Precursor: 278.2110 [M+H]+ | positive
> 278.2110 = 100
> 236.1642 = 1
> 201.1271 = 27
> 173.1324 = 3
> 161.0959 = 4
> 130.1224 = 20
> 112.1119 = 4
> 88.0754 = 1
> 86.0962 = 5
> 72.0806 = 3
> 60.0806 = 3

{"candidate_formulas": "C12H28ClN5 (+1.4 ppm), C17H27NO2 (-1.6 ppm), C10H24FN7O (+3.9 ppm), C10H27N7S (-4.1 ppm)", "formula": "C17H27NO2", "fragments": "201.1271 C14H17O+; 130.1224 C7H16NO+; 86.0962 C5H12N+", "rdbe": "5", "class": "Indanes", "smiles": "C(C)(C)NC(C)C(O)COc1ccc(C)c2c1CCC2", "name": "Zenidolol", "instrument": "Orbitrap ID-X", "collision_energy": "20% (normalized)"}
